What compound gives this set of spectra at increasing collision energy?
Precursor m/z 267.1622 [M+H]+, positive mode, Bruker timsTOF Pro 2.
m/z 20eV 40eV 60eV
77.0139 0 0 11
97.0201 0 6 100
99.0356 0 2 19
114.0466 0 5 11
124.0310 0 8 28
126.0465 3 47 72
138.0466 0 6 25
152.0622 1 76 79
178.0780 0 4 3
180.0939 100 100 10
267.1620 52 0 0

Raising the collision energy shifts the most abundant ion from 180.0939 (C9H11FN3+) to 97.0201 (C4H2FN2+).
Which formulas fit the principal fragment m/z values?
180.0939 C9H11FN3+, 152.0622 C7H7FN3+, 138.0466 C6H5FN3+, 126.0465 C5H5FN3+, 124.0310 C5H3FN3+, 114.0466 C4H5FN3+, 99.0356 C4H4FN2+, 97.0201 C4H2FN2+
Neutral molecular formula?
C13H19FN4O
Canonical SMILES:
c1(N2CCCC2CN2CCOCC2)ncc(F)cn1
